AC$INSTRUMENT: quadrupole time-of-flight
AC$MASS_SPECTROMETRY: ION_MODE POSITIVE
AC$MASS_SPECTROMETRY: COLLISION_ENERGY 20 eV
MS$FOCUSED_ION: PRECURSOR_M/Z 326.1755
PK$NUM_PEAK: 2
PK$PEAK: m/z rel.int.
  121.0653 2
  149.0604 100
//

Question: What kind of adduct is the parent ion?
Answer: [M+H]+
Question: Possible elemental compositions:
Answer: C20H23NO3 (+1.3 ppm), C10H21F2N7O3 (+2.6 ppm), C14H28ClNO5 (+8.1 ppm); 30 CHNOPSFCl formulas within 10 ppm
Question: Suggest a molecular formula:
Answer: C20H23NO3
Question: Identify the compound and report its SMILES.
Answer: c1ccc(C2OCCC2CNCc2ccc3c(c2)OCCO3)cc1
Question: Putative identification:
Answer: [(2,3-dihydro-1,4-benzodioxin-6-yl)methyl]({[(2S,3R)-2-phenyloxolan-3-yl]methyl})amine
